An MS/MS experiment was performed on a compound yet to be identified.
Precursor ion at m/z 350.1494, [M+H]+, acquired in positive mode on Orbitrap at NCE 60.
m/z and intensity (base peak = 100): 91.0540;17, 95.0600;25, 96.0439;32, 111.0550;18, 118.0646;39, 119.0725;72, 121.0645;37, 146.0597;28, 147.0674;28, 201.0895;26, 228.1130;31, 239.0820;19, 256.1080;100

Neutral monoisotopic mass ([M+H]+): 350.1494 - 1.0073 = 349.1421 Da
We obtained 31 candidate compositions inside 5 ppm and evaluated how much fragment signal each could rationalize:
C10H17F2N9O3 -0.3 ppm, 100%
C15H20ClN7O +1.0 ppm, 100%
C14H20N7O2P +1.5 ppm, 100%
C20H19N3O3 -1.5 ppm, 100%
C13H19N9OS -3.4 ppm, 100%
Rather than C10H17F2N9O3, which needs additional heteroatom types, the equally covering C20H19N3O3 is selected (-1.5 ppm, RDBE 13).
Formulas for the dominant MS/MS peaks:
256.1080 C14H14N3O2+, loss of C6H6O
228.1130 C13H14N3O+, loss of C7H6O2
121.0645 C8H9O+, loss of C12H11N3O2
119.0725 C8H9N+, loss of C12H11N2O3
118.0646 C8H8N+, loss of C12H12N2O3
Confirmed: Cc1ccc(Oc2ccc(NC(=O)C(C)Oc3ccccc3)cc2)nn1 (C20H19N3O3).
